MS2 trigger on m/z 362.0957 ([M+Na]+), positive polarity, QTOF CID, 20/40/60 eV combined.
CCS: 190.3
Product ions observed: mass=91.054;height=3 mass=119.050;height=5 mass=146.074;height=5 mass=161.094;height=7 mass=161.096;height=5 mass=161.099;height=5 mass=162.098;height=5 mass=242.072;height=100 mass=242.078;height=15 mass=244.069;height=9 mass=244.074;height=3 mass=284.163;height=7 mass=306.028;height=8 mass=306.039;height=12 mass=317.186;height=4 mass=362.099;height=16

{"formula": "C15H21N3O2S2", "smiles": "Cc1csc(CN(C)c2ccc(S(=O)(=O)C(C)(C)C)nc2)n1"}
